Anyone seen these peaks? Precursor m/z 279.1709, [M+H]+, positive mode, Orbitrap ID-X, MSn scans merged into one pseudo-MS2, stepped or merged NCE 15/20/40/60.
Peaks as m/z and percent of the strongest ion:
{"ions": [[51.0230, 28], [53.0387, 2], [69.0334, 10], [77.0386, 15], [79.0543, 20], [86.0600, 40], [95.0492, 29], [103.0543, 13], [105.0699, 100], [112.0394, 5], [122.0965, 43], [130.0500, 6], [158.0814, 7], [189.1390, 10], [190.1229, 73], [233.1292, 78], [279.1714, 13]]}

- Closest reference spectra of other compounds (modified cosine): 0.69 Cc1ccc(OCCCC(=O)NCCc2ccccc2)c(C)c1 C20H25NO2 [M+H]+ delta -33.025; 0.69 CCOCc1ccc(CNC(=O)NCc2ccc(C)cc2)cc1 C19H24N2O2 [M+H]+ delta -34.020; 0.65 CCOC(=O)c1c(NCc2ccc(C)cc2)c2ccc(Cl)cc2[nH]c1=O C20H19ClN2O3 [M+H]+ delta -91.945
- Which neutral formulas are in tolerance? C8H22N8OS (-0.4 ppm), C12H23FN2O4 (-2.0 ppm), C15H22N2O3 (+2.1 ppm), C13H27O4P (-3.9 ppm), C14H27ClO3 (-4.5 ppm); 6 CHNOPSFCl formulas within 5 ppm
- Elemental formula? C15H22N2O3
- What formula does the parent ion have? C15H23N2O3+
- Note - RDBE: 6
- Based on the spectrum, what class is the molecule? Organic acids and derivatives > Carboxylic acids and derivatives > Amino acids, peptides, and analogues
- Substructures: amide, carbamate, benzene ring
- Annotated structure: CCOC(=O)NCCCC(=O)NCCc1ccccc1
- Identify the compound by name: santacruzamate A
